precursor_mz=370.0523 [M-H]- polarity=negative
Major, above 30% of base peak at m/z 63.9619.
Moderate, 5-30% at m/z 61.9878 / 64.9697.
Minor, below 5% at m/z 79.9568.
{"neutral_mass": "371.0594", "formula": "C16H18ClNO5S", "fragments": "79.9568 O3S-, 64.9697 HO2S-, 63.9619 O2S-", "name": "2-[3-(2-chlorophenyl)propanoyl]-5,5-dioxo-5lambda6-thia-2-azaspiro[3.4]octane-8-carboxylic acid", "smiles": "O=C(O)C1CCS(=O)(=O)C12CN(C(=O)CCc1ccccc1Cl)C2", "instrument": "Orbitrap ID-X", "collision_energy": "NCE 60"}
